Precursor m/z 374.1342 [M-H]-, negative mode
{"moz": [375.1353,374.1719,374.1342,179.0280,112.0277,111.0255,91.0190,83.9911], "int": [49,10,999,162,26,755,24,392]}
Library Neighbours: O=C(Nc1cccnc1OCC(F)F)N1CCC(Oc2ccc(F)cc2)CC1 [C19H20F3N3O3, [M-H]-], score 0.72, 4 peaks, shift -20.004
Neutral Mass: 375.1417
Candidate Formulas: C19H22FN3O2S (-0.5 ppm), C12H22FN9S2 (-2.4 ppm), C12H27Cl2N5O4 (-6.8 ppm); 94 CHNOPSFCl formulas within 10 ppm
Formula: C19H22FN3O2S
Rdbe: 10
Smiles: O=C(NC(c1nccs1)C1CC1)N1CCC(Oc2ccc(F)cc2)CC1
Instrument: Bruker timsTOF Pro 2
Collision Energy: 20/40/60 eV combined
Ccs: 195.0
